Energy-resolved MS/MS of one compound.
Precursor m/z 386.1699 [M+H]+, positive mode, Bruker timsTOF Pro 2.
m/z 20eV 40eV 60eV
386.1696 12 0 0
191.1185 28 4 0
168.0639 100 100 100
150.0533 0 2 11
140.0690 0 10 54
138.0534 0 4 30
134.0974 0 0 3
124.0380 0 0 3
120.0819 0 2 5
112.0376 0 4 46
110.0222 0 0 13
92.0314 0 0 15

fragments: 191.1185 C11H15N2O+, 168.0639 C6H9F3NO+, 150.0533 C6H7F3N+, 140.0690 C5H9F3N+, 138.0534 C5H7F3N+, 112.0376 C3H5F3N+, 110.0222 C3H3F3N+, 92.0314 C3H4F2N+
formula: C18H22F3N3O3
smiles: c1(N2CCN(C(=O)C3COCCN3CC(F)(F)F)CC2=O)ccc(C)cc1
name: 1-(4-methylphenyl)-4-[4-(2,2,2-trifluoroethyl)morpholine-3-carbonyl]piperazin-2-one
